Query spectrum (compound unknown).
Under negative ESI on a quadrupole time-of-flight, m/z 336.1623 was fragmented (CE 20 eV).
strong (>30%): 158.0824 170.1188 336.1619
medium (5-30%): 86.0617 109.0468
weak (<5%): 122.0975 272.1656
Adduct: [M-H]-
Neutral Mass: 337.1689
Formula: C18H24FNO4
Smiles: CC(CCc1ccccc1F)C(=O)N(CC(=O)O)C1CCOCC1
Name: 2-[4-(2-fluorophenyl)-2-methyl-N-(oxan-4-yl)butanamido]acetic acid
